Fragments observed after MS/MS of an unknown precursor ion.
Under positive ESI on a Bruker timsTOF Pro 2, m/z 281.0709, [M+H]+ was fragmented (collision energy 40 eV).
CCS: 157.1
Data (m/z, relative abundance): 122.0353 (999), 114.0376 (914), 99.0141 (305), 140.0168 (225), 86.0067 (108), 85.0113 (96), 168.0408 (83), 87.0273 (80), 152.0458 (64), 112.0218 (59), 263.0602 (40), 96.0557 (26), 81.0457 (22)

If [M+H]+ is correct, the neutral compound is 281.0709 - 1.0073 = 280.0636 Da.
42 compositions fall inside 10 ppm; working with C11H12N4O3S (+2.2 ppm; RDBE 8).
Given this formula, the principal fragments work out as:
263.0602 C11H11N4O2S+, loss of water (H2O)
168.0408 C6H6N3O3+, loss of C5H7NS
152.0458 C6H6N3O2+, loss of C5H7NOS
140.0168 C6H6NOS+, loss of C5H7N3O2
122.0353 C5H4N3O+, loss of C6H9NO2S
114.0376 C5H8NS+, loss of C6H5N3O3
112.0218 C5H6NS+, loss of C6H7N3O3
99.0141 C4H5NS+, loss of C7H8N3O3
86.0067 C3H4NS+, loss of C8H9N3O3
Likely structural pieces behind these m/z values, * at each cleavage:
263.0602 *C(=O)Cn1ccc(NC(=O)c2scnc2CC)n1
168.0408 *C(=O)Nc1ccn(CC(=O)O)n1
152.0458 *C(=O)Cn1ccc(NC(*)=O)n1
140.0168 *C(=O)c1scnc1CC
Hence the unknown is C(C)c1ncsc1C(=O)Nc1ccn(CC(=O)O)n1, corresponding to C11H12N4O3S.
